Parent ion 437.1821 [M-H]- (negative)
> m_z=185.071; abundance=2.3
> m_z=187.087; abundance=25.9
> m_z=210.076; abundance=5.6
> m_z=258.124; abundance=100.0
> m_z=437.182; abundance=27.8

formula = C23H26N4O5
smiles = CCNC(=O)CCc1nc2ccccc2n(CC(=O)Nc2cc(OC)cc(OC)c2)c1=O
name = 3-(4-{[(3,5-DIMETHOXYPHENYL)CARBAMOYL]METHYL}-3-OXO-3,4-DIHYDROQUINOXALIN-2-YL)-N-ETHYLPROPANAMIDE
instrument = Orbitrap ID-X
collision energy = NCE 20
